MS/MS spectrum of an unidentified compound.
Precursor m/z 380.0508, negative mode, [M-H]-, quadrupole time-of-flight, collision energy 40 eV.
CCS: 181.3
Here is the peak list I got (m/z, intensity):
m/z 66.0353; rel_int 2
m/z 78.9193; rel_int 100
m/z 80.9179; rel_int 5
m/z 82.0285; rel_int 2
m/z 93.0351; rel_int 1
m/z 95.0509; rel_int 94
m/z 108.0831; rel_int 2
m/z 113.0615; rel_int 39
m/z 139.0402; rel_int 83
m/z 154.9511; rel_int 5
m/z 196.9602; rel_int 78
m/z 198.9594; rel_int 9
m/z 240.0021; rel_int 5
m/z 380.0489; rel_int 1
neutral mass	381.0576
fragments	196.9602 C8H6BrO-; 139.0402 C7H7O3-; 113.0615 C6H9O2-; 95.0509 C6H7O-; 78.9193 Br-
formula	C17H20BrNO4
smiles	O=C(O)CC1(CC(=O)N2CCOC(c3ccc(Br)cc3)C2)CC1
name	2-(1-{2-[2-(4-bromophenyl)morpholin-4-yl]-2-oxoethyl}cyclopropyl)acetic acid
